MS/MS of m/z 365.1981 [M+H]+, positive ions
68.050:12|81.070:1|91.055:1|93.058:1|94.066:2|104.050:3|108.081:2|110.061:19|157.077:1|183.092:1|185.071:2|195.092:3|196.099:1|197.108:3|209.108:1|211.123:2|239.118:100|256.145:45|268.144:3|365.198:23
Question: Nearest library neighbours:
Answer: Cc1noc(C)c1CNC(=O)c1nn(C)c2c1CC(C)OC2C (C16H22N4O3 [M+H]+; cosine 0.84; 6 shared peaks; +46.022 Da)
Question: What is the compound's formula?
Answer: C21H24N4O2
Question: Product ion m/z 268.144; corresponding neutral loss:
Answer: C5H7NO
Question: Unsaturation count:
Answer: 12
Question: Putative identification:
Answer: N-[(3,5-dimethyl-1,2-oxazol-4-yl)methyl]-3-phenyl-5H,6H,7H,8H,9H-imidazo[1,5-a]azepine-1-carboxamide
Question: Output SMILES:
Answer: c1cccc(-c2nc(C(=O)NCc3c(C)noc3C)c3n2CCCCC3)c1
Question: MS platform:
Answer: Bruker timsTOF Pro 2
Question: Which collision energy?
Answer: 20/40/60 eV combined
Question: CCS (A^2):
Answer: 196.3
